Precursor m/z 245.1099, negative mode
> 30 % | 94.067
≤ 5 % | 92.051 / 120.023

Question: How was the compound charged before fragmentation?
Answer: [M-H]-
Question: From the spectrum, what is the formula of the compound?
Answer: C14H15FN2O
Question: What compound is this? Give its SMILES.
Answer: N#CC1(C(=O)NCc2ccc(F)cc2)CCCC1
Question: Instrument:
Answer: Bruker timsTOF Pro 2
Question: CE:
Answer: 20 eV
Question: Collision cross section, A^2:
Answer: 159.1
